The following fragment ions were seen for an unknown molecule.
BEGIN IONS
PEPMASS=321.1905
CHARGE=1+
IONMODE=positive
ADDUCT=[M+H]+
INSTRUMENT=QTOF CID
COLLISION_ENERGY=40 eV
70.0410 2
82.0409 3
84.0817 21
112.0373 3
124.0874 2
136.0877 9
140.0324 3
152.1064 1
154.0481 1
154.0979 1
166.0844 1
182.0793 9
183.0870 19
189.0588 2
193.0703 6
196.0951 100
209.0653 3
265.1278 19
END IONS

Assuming [M+H]+, what neutral mass results? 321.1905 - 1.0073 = 320.1832 Da.
Elemental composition C14H23F3N4O (+2.6 ppm, RDBE 4), picked from 20 formulas within 10 ppm.
The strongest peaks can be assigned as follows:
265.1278 C10H16F3N4O+, loss of butene (C4H8)
196.0951 C8H13F3NO+, loss of C6H11N3
193.0703 C6H8F3N4+, loss of C8H16O
182.0793 C7H11F3NO+, loss of C7H13N3
84.0817 C5H10N+, loss of C9H14F3N3O
We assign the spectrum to 4-[(1-tert-butyl-1H-1,2,4-triazol-5-yl)methyl]-2,2-dimethyl-6-(trifluoromethyl)morpholine, formula C14H23F3N4O, SMILES CC1(C)CN(Cc2ncnn2C(C)(C)C)CC(C(F)(F)F)O1.
